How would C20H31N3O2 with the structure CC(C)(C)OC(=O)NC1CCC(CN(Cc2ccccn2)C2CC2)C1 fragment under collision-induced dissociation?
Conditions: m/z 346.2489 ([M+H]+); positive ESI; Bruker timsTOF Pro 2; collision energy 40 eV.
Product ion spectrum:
Abundant (30-100%): 81.0700, 98.0968, 138.1282, 149.1078 | Less abundant (5-30%): 70.0652, 72.0808, 79.0543, 92.0498, 93.0575, 110.0968, 132.0811, 140.1433
